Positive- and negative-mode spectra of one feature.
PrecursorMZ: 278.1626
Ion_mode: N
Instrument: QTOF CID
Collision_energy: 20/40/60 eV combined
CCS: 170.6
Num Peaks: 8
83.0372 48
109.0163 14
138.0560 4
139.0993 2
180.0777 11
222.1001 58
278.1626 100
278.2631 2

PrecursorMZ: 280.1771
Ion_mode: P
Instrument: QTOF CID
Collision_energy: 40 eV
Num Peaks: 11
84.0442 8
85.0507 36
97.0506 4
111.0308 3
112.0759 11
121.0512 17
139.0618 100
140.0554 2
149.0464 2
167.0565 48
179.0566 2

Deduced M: 279.1699 from 278.1626 as [M-H]-; 279.1698 from 280.1771 as [M+H]+.
Question: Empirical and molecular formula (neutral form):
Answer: C13H21N5O2
Question: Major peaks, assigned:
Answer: from the [M-H]- precursor, 222.1001 C9H12N5O2-; 138.0560 C7H8NO2-; 109.0163 C3HN4O-; 83.0372 C2H3N4-
Question: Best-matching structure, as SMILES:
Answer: CCN1CC(C(=O)Nc2ncnn2C(C)(C)C)CC1=O
